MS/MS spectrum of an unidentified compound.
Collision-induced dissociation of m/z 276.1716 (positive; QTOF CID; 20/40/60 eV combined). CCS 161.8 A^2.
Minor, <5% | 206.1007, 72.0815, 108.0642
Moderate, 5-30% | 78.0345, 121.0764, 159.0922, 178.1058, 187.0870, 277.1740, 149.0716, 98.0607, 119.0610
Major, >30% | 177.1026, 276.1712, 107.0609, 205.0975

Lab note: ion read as [M+H]+, so M = 276.1716 - 1.0073 = 275.1643 Da.
10 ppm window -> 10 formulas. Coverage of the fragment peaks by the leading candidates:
C8H21N9S +0.9 ppm, 42%
C15H21N3O2 +3.4 ppm, 93%
C10H22ClN7 +6.5 ppm, 57%
C8H18FN9O +9.0 ppm, 88%
C15H21N3O2 (+3.4 ppm, RDBE 7) gives the best fit to the product ions.
Assign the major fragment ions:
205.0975 C11H13N2O2+, loss of pyrrolidine (C4H9N)
187.0870 C11H11N2O+, loss of C4H11NO
177.1026 C10H13N2O+, loss of C5H9NO
159.0922 C10H11N2+, loss of C5H11NO2
121.0764 C7H9N2+, loss of C8H13NO2
107.0609 C6H7N2+, loss of C9H15NO2
78.0345 C5H4N+, loss of C10H18N2O2
Our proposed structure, O=C(N1CCCC1)C1(O)CCCN(c2ccccn2)C1, matches the formula C15H21N3O2.
Some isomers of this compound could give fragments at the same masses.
